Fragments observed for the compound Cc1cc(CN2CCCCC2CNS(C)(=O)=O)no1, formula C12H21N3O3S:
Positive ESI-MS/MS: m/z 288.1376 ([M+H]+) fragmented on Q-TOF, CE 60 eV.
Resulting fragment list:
#1 (68.049 15) C4H6N+
#2 (77.038 13) C6H5+
#3 (79.054 34) C6H7+
#4 (81.070 27) C6H9+
#5 (82.065 25) C5H8N+
#6 (84.081 100) C5H10N+
#7 (94.065 15) C6H8N+
#8 (96.081 33) C6H10N+
#9 (98.097 22) C6H12N+
#10 (110.097 14) C7H12N+
#11 (125.108 13) C7H13N2+
CCS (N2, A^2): 161.1
